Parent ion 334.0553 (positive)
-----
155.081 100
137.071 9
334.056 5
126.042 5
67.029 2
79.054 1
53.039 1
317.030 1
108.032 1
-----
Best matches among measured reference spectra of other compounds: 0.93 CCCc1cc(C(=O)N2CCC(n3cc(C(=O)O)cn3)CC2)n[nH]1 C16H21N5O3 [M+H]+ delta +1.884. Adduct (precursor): [M+H-H2O]+. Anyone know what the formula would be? C15H18BrN3O2. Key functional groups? amide; alcohol; benzene ring; pyrazole; aryl bromide. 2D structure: CCCc1cc(C(=O)NCC(O)c2cccc(Br)c2)n[nH]1. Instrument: Orbitrap ID-X. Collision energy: merged NCE 20/30/60.
